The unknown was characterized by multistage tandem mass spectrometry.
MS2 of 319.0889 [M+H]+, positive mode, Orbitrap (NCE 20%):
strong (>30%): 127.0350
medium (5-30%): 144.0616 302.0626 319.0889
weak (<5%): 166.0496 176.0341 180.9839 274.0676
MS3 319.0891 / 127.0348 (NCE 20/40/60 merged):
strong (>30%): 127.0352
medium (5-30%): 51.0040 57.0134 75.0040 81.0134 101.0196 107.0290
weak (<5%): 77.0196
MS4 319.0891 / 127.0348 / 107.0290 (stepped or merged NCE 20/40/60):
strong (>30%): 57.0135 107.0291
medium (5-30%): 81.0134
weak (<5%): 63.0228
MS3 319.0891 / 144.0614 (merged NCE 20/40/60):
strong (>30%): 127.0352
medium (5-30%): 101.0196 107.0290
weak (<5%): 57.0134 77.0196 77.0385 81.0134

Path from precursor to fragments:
C16H13F2N2O3+, minus C9H8N2O3 gives C7H5F2+, minus FH gives C7H4F+
C16H13F2N2O3+, minus C9H5NO3 gives C7H8F2N+
Formula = C16H12F2N2O3
Smiles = N(Cc1c(F)cccc1F)C(=O)Cc1cc(-c2ccco2)on1
